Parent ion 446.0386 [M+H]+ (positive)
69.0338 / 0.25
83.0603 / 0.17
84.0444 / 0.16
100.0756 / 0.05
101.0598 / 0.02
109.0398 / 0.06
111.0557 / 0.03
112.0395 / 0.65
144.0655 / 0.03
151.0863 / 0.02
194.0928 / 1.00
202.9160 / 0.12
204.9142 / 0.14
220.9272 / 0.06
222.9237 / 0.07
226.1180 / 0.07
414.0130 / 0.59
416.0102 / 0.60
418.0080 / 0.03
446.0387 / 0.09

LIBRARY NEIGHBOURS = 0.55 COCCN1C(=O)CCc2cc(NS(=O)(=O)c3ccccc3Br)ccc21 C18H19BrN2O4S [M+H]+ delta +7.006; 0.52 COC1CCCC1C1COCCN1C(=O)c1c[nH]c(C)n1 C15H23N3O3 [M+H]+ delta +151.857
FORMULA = C16H20BrN3O5S
FRAGMENTS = 414.0130 C15H17BrN3O4S+; 194.0928 C9H12N3O2+; 69.0338 C4H5O+
SMILES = COC(=O)NCCCc1nc(C(C)(C)S(=O)(=O)c2ccc(Br)cc2)no1
INSTRUMENT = Bruker timsTOF Pro 2
COLLISION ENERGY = 20/40/60 eV combined
CCS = 191.1
